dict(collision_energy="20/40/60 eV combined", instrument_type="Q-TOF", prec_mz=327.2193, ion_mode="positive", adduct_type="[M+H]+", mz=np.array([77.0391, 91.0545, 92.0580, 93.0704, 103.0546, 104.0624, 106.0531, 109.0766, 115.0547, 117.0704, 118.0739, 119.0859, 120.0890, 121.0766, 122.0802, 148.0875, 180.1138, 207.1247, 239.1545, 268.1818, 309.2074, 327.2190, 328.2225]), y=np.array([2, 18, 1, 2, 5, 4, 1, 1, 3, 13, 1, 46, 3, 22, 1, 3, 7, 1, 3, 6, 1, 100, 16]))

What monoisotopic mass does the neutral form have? 326.2107. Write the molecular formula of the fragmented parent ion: C19H27N4O+. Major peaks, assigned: 180.1138 C9H14N3O+; 121.0766 C7H9N2+; 119.0859 C9H11+; 117.0704 C9H9+; 91.0545 C7H7+. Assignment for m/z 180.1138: C9H14N3O+. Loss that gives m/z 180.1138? C10H13N. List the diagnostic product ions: 91.0545 = benzyl/tropylium; 77.0391 = phenyl. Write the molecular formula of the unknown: C19H26N4O. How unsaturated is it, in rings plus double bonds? 9. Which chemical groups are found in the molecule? amide, tertiary amine, benzene ring, pyrrolidine, imidazole. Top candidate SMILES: CCc1ccccc1CN1CC(NC(C)=O)C(c2nccn2C)C1.
